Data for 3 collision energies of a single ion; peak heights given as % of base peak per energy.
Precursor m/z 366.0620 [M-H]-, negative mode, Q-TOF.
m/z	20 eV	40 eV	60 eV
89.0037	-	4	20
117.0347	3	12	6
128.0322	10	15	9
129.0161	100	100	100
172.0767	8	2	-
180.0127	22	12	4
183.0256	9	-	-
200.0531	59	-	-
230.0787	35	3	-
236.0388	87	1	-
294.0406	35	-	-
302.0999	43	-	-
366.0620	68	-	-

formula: C17H15F2NO4S
smiles: CC(Oc1ccc(F)c(F)c1)C(=O)NC1CS(=O)(=O)c2ccccc21
